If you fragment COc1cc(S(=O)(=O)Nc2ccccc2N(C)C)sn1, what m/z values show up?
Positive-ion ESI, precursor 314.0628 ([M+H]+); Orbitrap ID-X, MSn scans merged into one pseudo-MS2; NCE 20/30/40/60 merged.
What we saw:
**> 30 %** 136.0995	121.0760	94.0651
**5–30 %** 95.0491	106.0651	51.0229	107.0729	77.0385	65.0386	93.0573	314.0631	118.0651
